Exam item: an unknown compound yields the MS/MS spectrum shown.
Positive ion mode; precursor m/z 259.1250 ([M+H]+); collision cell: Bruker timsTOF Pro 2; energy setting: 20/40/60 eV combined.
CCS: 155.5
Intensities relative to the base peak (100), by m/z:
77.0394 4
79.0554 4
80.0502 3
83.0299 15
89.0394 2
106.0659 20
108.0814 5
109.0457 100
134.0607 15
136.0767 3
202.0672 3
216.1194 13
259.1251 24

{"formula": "C15H15FN2O", "smiles": "O=C(NCc1ccccc1F)c1[nH]ccc1C1CC1"}
